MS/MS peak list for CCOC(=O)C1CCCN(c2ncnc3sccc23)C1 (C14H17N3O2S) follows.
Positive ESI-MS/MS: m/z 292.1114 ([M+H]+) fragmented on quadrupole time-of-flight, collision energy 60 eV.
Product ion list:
m/z (Th)	Height	assignment
164.0284	100	C7H6N3S+
137.0169	35	C6H5N2S+
136.0093	31	C6H4N2S+
264.0804	26	C12H14N3O2S+
135.0015	24	C6H3N2S+
110.0063	23
218.0752	15	C11H12N3S+
190.0439	12	C9H8N3S+
126.0013	12
152.0279	12	C6H6N3S+
176.0289	11	C8H6N3S+
124.0094	11
166.0332	11
178.0434	10	C8H8N3S+
151.0268	10
153.0125	10
163.0326	7	C8H7N2S+
150.0249	7
177.0392	5
191.0524	4
Ion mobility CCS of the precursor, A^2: 163.2
